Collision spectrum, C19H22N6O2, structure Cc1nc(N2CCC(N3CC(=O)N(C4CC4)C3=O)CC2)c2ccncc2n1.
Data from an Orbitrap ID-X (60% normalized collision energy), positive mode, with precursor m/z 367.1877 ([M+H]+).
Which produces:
41.0387 2 C3H5+
67.0542 7 C5H7+
68.0495 37 C4H6N+
82.0651 4 C5H8N+
96.0808 2 C6H10N+
144.0561 18 C8H6N3+
146.0717 15 C8H8N3+
161.0827 5 C8H9N4+
173.0829 100 C9H9N4+
179.0823 38 C9H11N2O2+
187.0986 3 C10H11N4+
199.0987 4 C11H11N4+
207.1137 7 C11H15N2O2+
227.1304 7 C13H15N4+
367.1892 5 C19H23N6O2+
